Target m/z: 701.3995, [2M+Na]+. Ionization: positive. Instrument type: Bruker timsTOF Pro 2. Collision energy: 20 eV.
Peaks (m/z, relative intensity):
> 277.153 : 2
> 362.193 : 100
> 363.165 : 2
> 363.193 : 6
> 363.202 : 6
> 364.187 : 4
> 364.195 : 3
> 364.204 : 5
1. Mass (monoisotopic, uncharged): 339.2059
2. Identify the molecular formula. C19H25N5O
3. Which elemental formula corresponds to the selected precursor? C38H50N10NaO2+
